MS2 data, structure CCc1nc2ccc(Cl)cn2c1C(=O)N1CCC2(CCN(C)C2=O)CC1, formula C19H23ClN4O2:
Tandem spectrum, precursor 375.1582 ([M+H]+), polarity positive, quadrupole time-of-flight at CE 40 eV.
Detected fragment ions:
111.9958:6;167.1189:12;169.1343:6;179.0380:39;195.1136:10;207.0325:100;209.0485:13;375.1587:90
Ion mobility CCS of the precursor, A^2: 185.4
